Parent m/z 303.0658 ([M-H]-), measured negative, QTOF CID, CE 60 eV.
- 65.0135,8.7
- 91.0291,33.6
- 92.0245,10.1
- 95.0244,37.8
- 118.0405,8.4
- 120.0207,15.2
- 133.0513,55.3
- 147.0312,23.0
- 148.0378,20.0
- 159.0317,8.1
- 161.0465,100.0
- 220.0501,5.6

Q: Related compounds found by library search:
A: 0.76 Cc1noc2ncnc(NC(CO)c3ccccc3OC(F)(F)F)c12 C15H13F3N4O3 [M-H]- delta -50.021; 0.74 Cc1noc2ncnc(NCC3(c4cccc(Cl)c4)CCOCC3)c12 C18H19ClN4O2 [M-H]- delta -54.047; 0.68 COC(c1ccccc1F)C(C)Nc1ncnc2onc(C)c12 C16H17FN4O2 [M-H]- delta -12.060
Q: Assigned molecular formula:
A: C14H13ClN4O2
Q: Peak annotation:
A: 161.0465 C7H5N4O-; 147.0312 C6H3N4O-; 133.0513 C6H5N4-
Q: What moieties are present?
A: alcohol, benzene ring, pyrimidine, aryl chloride
Q: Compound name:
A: 2-(3-chlorophenyl)-2-({3-methyl-[1,2]oxazolo[5,4-d]pyrimidin-4-yl}amino)ethan-1-ol
Q: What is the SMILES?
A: Cc1noc2ncnc(NC(CO)c3cccc(Cl)c3)c12
